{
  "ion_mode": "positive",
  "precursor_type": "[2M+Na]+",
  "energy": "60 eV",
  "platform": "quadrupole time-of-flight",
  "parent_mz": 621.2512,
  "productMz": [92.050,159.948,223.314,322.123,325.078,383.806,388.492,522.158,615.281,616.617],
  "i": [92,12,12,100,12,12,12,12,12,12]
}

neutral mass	299.1304
formula	C13H21N3O3S
fragments	92.050 C6H6N+
smiles	CCNS(=O)(=O)C1CCN(Cc2cccnc2OC)C1
